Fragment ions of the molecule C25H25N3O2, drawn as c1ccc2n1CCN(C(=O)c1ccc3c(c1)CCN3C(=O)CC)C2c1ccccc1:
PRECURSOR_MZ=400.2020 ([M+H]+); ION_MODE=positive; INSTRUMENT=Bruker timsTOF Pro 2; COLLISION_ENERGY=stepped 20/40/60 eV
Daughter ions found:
400.203,0.057 = C25H26N3O2+
245.129,0.036 = C14H17N2O2+
202.087,0.992 = C12H12NO2+
189.103,0.040 = C11H13N2O+
146.061,1.000 = C9H8NO+
118.066,0.146 = C8H8N+
Collision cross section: 203.1
